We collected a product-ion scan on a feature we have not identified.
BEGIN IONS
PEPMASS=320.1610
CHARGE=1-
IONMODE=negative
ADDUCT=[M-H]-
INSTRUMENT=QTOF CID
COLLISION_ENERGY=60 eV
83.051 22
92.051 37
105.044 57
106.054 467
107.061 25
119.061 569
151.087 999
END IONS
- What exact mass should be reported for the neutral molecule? 321.1689
- Exercise: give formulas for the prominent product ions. 151.087 C8H11N2O-, 119.061 C7H7N2-, 106.054 C6H6N2-, 105.044 C6H5N2-, 92.051 C6H6N-
- Which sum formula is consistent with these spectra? C16H23N3O4
- Resolved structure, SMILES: COCCc1ccnc(NC(=O)CN2CCCCC(O)C2=O)c1
